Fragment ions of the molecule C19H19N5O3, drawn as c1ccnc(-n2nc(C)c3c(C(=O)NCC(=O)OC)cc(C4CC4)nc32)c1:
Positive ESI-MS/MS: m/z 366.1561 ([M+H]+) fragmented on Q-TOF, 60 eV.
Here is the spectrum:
strong (>30%): 235.0986 249.1143 250.1219
medium (5-30%): 78.0341 142.0531 208.0875 209.0910
CCS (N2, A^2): 190.1
